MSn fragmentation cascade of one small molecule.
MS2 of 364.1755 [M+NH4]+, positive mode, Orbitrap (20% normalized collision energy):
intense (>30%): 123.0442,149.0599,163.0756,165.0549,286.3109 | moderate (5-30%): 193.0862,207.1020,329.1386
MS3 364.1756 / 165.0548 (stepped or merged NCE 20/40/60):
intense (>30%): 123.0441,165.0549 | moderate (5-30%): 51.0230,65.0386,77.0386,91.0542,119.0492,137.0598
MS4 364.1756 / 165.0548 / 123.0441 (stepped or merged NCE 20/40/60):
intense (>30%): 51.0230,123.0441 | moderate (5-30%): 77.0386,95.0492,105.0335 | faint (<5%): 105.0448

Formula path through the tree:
C19H26NO6+, minus C10H17NO3 gives C9H9O3+, minus C2H2O gives C7H7O2+
- Best-fit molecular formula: C19H22O6
- Top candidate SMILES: O=C(CCc1ccc(O)c(O)c1)CCC(O)Cc1ccc(O)c(O)c1
